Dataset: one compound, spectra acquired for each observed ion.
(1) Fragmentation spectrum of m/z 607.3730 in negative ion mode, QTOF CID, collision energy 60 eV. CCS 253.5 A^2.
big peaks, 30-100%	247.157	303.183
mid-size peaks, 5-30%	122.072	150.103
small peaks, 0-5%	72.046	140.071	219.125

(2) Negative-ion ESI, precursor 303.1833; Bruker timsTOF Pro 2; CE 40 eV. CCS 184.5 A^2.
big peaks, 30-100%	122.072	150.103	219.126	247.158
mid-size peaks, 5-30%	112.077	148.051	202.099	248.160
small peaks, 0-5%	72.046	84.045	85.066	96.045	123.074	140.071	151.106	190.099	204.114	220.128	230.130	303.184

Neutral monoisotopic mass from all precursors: 304.1901 from 607.3730 as [2M-H]-; 304.1906 from 303.1833 as [M-H]-.
Assigned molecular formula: C16H24N4O2. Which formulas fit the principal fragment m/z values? from the [2M-H]- precursor, 303.183 C16H23N4O2-, 247.157 C13H19N4O-, 150.103 C8H12N3-, 122.072 C6H8N3-. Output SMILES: CCC(=O)N1CCC(C(=O)Nc2cc(C3CC3)n(CC)n2)C1.
